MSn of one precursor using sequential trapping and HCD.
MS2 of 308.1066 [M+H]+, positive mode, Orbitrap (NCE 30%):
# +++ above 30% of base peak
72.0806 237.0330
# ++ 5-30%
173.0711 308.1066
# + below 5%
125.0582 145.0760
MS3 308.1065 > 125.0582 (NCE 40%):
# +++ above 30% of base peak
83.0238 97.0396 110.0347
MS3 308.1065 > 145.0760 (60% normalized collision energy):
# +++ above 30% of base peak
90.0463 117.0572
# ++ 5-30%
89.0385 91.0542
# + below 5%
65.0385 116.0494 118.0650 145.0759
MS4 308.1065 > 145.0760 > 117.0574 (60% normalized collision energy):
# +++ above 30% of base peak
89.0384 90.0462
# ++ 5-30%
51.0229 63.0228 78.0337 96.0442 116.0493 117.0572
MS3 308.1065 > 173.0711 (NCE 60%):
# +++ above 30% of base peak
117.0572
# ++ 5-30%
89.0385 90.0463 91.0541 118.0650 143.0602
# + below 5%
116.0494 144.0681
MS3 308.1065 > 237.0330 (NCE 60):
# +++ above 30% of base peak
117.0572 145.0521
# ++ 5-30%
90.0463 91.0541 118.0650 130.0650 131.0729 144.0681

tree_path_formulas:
C14H18N3O3S+ -(C5H9NO3S)-> C9H9N2+ -(CH2N)-> C8H7N+
C14H18N3O3S+ -(C4H9NO2S)-> C10H9N2O+
C14H18N3O3S+ -(C4H9N)-> C10H9N2O3S+
formula	C14H17N3O3S
smiles	n1cc(CNS(=O)(=O)N2CCCC2)ccc1-c1ccco1
